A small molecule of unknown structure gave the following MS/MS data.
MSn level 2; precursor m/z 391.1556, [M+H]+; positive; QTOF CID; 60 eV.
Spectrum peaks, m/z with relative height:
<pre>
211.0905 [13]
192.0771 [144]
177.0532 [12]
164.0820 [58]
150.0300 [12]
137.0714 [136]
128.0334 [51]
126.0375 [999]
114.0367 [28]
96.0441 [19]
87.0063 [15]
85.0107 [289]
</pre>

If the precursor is [M+H]+, then M = 391.1556 - 1.0073 = 390.1483 Da.
formula_candidates=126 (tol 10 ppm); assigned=C17H22N6O3S; error=+2.3 ppm; rdbe=10
With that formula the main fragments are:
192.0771 C9H10N3O2+, loss of C8H13N3OS
126.0375 C6H8NS+, loss of C11H15N5O3
The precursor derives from 4-(1,3-dimethyl-2,6-dioxo-2,3,6,7-tetrahydro-1H-purin-7-yl)-N-[2-(2-methyl-1,3-thiazol-4-yl)ethyl]butanamide (C17H22N6O3S), SMILES Cc1nc(CCNC(=O)CCCn2cnc3c2c(=O)n(C)c(=O)n3C)cs1.
